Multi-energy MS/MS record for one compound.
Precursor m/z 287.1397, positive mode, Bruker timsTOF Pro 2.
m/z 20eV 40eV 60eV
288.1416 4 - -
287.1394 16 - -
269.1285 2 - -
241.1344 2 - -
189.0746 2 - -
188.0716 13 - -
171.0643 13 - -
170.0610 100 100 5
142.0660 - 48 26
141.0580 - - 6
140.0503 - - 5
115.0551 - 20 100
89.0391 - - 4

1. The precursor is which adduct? [M+H]+
2. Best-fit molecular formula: C16H18N2O3
3. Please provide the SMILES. c12nc(C)ccc1cccc2C(=O)N(CCC)CC(=O)O
4. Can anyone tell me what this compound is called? 2-[1-(2-methylquinolin-8-yl)-N-propylformamido]acetic acid
